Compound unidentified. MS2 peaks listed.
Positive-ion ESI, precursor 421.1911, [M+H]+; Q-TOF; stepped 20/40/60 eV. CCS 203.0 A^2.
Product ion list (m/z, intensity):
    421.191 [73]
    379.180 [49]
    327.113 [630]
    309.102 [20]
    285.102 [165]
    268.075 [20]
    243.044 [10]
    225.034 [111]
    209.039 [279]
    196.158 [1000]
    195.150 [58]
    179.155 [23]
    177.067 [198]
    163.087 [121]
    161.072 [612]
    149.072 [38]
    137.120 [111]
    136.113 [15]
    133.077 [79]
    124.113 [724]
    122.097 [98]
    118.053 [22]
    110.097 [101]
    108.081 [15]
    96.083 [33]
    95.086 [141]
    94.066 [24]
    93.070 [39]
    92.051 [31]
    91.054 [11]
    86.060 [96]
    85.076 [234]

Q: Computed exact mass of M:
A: 420.1831
Q: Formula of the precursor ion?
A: C20H29N4O4S+
Q: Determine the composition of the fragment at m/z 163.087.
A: C9H11N2O+
Q: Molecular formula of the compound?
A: C20H28N4O4S
Q: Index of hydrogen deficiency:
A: 9
Q: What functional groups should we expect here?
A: amide, sulfonamide, benzene ring, piperazine, imidazole
Q: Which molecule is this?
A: 5-({1-acetyl-1,4-diazaspiro[5.5]undecan-4-yl}sulfonyl)-1,3-dimethyl-2,3-dihydro-1H-1,3-benzodiazol-2-one
Q: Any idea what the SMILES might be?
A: c1(S(=O)(=O)N2CCN(C(C)=O)C3(CCCCC3)C2)ccc2c(c1)n(C)c(=O)n2C
